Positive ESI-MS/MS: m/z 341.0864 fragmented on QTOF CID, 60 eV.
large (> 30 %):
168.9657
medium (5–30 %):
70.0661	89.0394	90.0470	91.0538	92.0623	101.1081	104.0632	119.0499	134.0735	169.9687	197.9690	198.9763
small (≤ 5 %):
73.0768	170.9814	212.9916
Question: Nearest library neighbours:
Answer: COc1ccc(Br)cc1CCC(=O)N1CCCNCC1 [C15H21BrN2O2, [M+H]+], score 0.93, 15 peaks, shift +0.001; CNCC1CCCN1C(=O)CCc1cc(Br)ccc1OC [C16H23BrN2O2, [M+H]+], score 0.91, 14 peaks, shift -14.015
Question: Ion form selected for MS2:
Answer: [M+H]+
Question: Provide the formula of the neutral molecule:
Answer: C15H21BrN2O2
Question: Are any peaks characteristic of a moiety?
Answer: 70.0661 = pyrrolinium (proline/pyrrolidine immonium)
Question: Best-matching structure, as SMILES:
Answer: COc1ccc(Br)cc1CCC(=O)N(C)C1CCNC1
